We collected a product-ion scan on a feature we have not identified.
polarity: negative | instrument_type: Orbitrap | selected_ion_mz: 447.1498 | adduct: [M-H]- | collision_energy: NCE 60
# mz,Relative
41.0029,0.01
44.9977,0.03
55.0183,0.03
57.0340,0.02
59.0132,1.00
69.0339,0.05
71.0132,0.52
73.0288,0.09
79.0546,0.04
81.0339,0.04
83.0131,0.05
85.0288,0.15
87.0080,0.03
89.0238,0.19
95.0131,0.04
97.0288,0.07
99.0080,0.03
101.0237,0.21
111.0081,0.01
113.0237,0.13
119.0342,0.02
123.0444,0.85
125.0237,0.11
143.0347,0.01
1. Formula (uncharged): C19H28O12
2. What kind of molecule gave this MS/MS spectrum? Organic oxygen compounds / Organooxygen compounds
3. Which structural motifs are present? phenol, alcohol, glycoside, benzene ring
4. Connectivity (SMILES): Cc1cc(O)cc(OC2OC(COC3OC(CO)C(O)C(O)C3O)C(O)C(O)C2O)c1
5. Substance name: Orcinol gentiobioside
6. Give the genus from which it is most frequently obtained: Curculigo
